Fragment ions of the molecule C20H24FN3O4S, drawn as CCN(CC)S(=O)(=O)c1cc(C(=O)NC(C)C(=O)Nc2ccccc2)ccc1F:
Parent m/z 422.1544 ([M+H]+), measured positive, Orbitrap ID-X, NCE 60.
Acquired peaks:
| Mass | Intensity |
| --- | --- |
| 56.0494 | 23 |
| 70.0650 | 14 |
| 94.0650 | 27 |
| 113.0396 | 28 |
| 121.0282 | 28 |
| 123.0240 | 66 |
| 123.0351 | 40 |
| 139.0188 | 80 |
| 151.0301 | 59 |
| 186.9859 | 100 |
| 210.0220 | 14 |
| 258.0593 | 26 |
